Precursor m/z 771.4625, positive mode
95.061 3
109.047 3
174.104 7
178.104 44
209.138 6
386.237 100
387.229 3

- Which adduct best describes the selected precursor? [2M+H]+
- Determine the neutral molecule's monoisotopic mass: 385.2278
- What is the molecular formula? C21H28FN5O
- Index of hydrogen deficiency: 10
- Candidate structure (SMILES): CC(C)c1nnc2n1CC(NC(=O)C1CCCN1Cc1ccc(F)cc1)CC2
- Which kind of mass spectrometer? Bruker timsTOF Pro 2
- Collision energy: 20/40/60 eV combined
- CCS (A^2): 282.4
